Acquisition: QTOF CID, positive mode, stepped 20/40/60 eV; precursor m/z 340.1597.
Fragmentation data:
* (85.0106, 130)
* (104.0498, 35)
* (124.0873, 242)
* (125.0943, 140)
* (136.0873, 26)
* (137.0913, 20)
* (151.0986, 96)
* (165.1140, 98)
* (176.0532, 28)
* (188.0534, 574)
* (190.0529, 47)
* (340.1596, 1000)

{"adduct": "[M+H]+", "candidate_formulas": "C18H21N5S (+1.9 ppm), C12H23F2N5O2S (-4.8 ppm), C20H19F2N3 (-6.7 ppm), C10H20ClF2N9 (+7.7 ppm); 42 CHNOPSFCl formulas within 10 ppm", "formula": "C18H21N5S", "fragments": "188.0534 C11H10NS+; 165.1140 C8H13N4+; 151.0986 C7H11N4+; 125.0943 C6H11N3+; 124.0873 C6H10N3+", "smiles": "CCc1nnc2n1CCN(Cc1sc(-c3ccccc3)nc1C)C2"}
